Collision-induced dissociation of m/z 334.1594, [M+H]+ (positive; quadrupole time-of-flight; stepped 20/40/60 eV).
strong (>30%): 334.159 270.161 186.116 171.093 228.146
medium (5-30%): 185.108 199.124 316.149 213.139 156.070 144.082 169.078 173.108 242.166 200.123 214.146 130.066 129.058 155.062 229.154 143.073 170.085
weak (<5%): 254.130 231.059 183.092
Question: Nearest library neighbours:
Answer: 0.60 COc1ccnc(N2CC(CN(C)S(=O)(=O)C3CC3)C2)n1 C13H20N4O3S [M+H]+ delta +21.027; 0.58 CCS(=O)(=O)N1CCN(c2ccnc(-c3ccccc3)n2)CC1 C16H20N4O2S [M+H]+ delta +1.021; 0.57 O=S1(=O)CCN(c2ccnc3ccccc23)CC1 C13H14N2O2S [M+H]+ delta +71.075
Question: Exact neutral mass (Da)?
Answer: 333.1511
Question: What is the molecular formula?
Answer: C17H23N3O2S
Question: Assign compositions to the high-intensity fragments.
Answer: 270.161 C16H20N3O+; 186.116 C12H14N2+; 171.093 C11H11N2+
Question: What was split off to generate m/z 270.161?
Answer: CH4OS
Question: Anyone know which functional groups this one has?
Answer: amide, benzene ring, pyridine
Question: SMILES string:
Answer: CC(CS(C)=O)N(C)C(=O)c1cc(N(C)C)c2ccccc2n1
Question: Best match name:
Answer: 4-(dimethylamino)-N-(1-methanesulfinylpropan-2-yl)-N-methylquinoline-2-carboxamide
